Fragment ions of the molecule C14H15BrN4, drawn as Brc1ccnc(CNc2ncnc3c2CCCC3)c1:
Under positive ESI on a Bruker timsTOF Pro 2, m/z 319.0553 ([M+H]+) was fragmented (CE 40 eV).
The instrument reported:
134.072 [0.10]
135.092 [0.34]
148.088 [0.18]
149.095 [0.08]
157.960 [0.10]
162.103 [0.26]
169.961 [0.38]
184.972 [0.11]
186.987 [0.07]
273.998 [0.07]
291.025 [0.07]
302.029 [0.06]
319.055 [1.00]
